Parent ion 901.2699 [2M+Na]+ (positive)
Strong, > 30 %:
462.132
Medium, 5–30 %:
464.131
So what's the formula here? C19H25N3O7S. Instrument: Bruker timsTOF Pro 2. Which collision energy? stepped 20/40/60 eV. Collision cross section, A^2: 278.4.
